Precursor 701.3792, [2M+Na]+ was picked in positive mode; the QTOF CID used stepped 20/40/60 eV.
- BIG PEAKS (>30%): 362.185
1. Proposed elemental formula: C20H25N3O2
2. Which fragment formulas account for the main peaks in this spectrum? 362.185 C20H25N3NaO2+
